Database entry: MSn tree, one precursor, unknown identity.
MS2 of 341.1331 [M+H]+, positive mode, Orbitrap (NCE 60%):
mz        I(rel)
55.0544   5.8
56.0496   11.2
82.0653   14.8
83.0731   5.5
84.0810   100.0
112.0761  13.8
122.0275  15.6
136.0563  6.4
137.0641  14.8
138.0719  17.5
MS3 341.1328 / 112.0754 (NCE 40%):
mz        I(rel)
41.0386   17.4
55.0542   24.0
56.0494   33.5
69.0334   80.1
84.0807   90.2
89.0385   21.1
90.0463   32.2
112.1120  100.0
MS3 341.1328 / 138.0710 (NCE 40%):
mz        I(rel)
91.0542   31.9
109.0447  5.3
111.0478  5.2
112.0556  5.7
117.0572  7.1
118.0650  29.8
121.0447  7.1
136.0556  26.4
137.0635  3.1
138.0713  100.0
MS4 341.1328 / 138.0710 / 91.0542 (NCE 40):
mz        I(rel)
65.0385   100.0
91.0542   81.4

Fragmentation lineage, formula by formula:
C16H22FN2O3S+, minus C10H12FNO2S gives C6H10NO+
C16H22FN2O3S+, minus C8H13NO3S gives C8H9FN+, minus CH2FN gives C7H7+
Give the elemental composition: C16H21FN2O3S
Annotation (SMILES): CCS(=O)(=O)N1CCC(C(=O)N2CCc3cc(F)ccc32)CC1
